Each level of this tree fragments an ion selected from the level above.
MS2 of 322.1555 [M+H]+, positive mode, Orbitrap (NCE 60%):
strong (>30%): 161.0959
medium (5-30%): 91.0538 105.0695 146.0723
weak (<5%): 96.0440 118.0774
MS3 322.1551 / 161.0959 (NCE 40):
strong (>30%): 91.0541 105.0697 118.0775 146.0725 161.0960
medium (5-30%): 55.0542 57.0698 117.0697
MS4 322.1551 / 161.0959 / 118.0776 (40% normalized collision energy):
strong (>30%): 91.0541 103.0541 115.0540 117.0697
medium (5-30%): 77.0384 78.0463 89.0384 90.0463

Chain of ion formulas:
C19H20N3O2+, minus C8H7N3O gives C11H13O+, minus C2H3O gives C9H10+
1. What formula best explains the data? C19H19N3O2
2. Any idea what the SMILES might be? CC(C)(C)c1ccc(C(=O)Nc2cc(-c3ccccn3)no2)cc1
3. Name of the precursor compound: 4-TERT-BUTYL-N-[3-(PYRIDIN-2-YL)-1,2-OXAZOL-5-YL]BENZAMIDE
